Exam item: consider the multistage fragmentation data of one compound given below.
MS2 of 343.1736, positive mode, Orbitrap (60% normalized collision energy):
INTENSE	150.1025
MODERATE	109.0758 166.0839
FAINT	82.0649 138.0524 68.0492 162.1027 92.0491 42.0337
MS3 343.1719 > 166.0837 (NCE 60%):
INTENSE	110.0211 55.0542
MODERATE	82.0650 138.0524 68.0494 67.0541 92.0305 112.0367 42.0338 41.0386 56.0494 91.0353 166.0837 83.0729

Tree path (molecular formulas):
C16H22F3N4O+ -(C9H11N3O)-> C7H11F3N+
{"adduct": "[M+H]+", "formula": "C16H21F3N4O", "smiles": "Cc1nc(NC(=O)C2CCCN(CC(F)(F)F)C2)cc(C2CC2)n1"}
